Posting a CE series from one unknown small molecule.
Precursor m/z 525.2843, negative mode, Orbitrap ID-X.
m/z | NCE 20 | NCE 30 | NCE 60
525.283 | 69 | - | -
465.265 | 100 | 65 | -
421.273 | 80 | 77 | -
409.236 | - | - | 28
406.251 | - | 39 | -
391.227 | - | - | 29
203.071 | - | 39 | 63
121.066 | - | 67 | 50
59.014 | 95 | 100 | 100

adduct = [M-H]-
fragments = 421.273 C28H37O3-; 409.236 C26H33O4-; 406.251 C27H34O3-; 391.227 C26H31O3-; 203.071 C12H11O3-; 121.066 C8H9O-; 59.014 C2H3O2-
formula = C31H42O7
class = Steroid esters
smiles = CC(=O)OC1CC2(C)C(CCC3C4(C)C=CC(=O)C(C)C4C(O)C(=O)C32C)C1=C(CCC=C(C)C)C(=O)O
name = Helvolinic acid
reported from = Chaetomidium setosum, Cephalosporium caerulens
